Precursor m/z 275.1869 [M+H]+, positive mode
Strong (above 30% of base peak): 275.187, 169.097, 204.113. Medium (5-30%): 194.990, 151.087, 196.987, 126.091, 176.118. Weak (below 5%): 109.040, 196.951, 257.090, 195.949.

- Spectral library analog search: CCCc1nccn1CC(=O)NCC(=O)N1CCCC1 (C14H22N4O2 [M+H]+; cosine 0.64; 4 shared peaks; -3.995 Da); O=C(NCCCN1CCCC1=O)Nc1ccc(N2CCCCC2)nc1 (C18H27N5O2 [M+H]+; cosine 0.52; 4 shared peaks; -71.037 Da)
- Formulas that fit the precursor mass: C15H22N4O (+1.0 ppm), C15H30S2 (+2.7 ppm), C12H23FN4O2 (-3.2 ppm)
- State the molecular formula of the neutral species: C15H22N4O
- In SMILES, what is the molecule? Cc1ccnc(N2CCC(C(=O)N3CCCC3)CC2)n1
- Which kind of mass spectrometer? Orbitrap ID-X
- Energy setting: 20% (normalized)
